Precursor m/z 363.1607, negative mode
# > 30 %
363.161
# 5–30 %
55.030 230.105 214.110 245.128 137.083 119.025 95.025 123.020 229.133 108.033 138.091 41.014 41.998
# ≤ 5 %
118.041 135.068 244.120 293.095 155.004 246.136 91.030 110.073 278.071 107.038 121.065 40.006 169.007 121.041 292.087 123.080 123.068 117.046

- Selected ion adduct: [M-H]-
- Neutral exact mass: 364.1681
- Determine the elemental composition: C16H24N6O2S
- formula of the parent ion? C16H23N6O2S-
- Fragment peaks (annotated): 214.110 C11H12N5-, 138.091 C6H10N4-, 137.083 C6H9N4-
- Structure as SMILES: CC(C)c1nnc(CNc2ccc(S(=O)(=O)N3CCCC3)cn2)n1C
- Which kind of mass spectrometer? Orbitrap ID-X, MSn scans merged into one pseudo-MS2
- Which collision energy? stepped or merged NCE 20/40/45/60
